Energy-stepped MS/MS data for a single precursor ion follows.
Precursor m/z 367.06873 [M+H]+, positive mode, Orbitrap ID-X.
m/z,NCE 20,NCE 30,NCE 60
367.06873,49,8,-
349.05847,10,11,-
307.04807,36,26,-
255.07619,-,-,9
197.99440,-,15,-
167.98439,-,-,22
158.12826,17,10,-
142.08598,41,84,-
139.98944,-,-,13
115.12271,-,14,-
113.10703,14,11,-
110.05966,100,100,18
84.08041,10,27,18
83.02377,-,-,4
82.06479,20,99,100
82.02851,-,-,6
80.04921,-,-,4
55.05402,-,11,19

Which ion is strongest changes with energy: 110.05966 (C6H8NO+) at the low end, 82.06479 (C5H8N+) at the high end.
Question: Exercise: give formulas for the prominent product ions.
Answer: 349.05847 C16H14ClN2O5+, 307.04807 C14H12ClN2O4+, 197.99440 C8H5ClNO3+, 167.98439 C7H3ClNO2+, 142.08598 C7H12NO2+, 139.98944 C6H3ClNO+, 110.05966 C6H8NO+, 84.08041 C5H10N+
Question: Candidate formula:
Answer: C16H15ClN2O6
Question: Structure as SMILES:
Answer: COC(=O)C1CCN2C(=O)N(c3cc4c(cc3Cl)OCO4)C(=O)C2C1
